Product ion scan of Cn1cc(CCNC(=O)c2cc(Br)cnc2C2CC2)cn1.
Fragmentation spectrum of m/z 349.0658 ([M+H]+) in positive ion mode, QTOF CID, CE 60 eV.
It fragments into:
- above 30% of base peak: 109.0763 [C6H9N2+] 117.0579 [C8H7N+]
- 5-30%: 82.0656 89.0387 90.0474 116.0498 [C8H6N+] 145.0533 194.9682 [C8H6BrN+]
Ion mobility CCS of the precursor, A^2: 173.5
